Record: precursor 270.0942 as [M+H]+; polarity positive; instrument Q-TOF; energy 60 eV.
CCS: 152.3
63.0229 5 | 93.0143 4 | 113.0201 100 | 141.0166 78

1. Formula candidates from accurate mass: C8H19N3O3S2 (+0.5 ppm), C10H14F3NO4 (-2.1 ppm), C13H13F2NO3 (+2.1 ppm); 22 CHNOPSFCl formulas within 10 ppm
2. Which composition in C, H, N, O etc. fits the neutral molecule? C13H13F2NO3
3. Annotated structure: C1(C(=O)O)CCN(C(=O)c2c(F)cccc2F)C1C
